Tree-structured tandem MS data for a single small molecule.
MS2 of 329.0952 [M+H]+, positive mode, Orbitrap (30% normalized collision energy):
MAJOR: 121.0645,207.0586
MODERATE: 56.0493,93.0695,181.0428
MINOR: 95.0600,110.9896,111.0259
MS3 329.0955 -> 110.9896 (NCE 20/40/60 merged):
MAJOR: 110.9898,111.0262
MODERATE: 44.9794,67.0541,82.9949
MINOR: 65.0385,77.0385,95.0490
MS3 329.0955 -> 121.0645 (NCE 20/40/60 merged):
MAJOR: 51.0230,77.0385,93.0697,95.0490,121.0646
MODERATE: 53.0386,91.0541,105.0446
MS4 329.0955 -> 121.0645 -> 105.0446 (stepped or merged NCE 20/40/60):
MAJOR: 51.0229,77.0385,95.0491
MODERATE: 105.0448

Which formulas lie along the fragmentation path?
C17H17N2O3S+ -(C9H8N2O2S)-> C8H9O+
{"formula": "C17H16N2O3S", "smiles": "CC(Oc1ccccc1)C(=O)NCc1cc(-c2cccs2)on1"}
